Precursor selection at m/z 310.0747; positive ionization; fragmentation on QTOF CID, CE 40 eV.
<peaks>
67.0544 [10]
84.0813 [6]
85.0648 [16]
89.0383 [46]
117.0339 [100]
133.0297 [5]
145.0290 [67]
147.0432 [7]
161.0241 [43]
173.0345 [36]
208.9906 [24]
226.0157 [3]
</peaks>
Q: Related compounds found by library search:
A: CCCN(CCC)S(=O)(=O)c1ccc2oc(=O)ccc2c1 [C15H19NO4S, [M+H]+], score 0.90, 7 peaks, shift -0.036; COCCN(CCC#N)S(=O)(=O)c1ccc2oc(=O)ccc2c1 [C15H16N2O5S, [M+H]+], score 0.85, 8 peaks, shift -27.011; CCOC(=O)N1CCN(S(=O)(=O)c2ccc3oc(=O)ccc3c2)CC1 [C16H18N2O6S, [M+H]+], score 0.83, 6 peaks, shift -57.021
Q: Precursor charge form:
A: [M+H]+
Q: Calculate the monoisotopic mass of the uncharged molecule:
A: 309.0671
Q: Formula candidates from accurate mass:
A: C14H15NO5S (+1.1 ppm), C17H12ClN3O (+1.7 ppm), C9H16ClN5O3S (+3.8 ppm), C10H9ClFN9 (+6.7 ppm); 61 CHNOPSFCl formulas within 10 ppm
Q: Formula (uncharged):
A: C14H15NO5S
Q: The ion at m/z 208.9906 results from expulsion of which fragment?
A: C5H11NO
Q: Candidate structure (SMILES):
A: O=c1ccc2cc(S(=O)(=O)NCC3CCCO3)ccc2o1
Q: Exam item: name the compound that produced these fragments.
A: 2-oxo-N-[(oxolan-2-yl)methyl]-2H-chromene-6-sulfonamide
